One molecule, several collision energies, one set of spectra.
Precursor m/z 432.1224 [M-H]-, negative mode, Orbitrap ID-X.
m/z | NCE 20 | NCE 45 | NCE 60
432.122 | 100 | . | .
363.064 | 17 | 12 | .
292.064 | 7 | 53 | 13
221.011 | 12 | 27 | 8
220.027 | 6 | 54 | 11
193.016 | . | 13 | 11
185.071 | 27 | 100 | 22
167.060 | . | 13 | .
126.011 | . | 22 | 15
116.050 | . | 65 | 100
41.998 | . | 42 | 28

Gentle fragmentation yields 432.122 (C23H19ClN5O2-) as the main ion, while stronger fragmentation makes 116.050 (C8H6N-) the main ion.
Fragments	116.050 C8H6N-, 41.998 CNO-
Formula	C23H20ClN5O2
Smiles	N1(C(=O)c2cc3ccccc3[nH]2)CCN(c2ccc(=O)n(-c3ccc(Cl)cc3)n2)CC1
Name	2-(4-CHLOROPHENYL)-6-[4-(1H-INDOLE-2-CARBONYL)PIPERAZIN-1-YL]-2,3-DIHYDROPYRIDAZIN-3-ONE
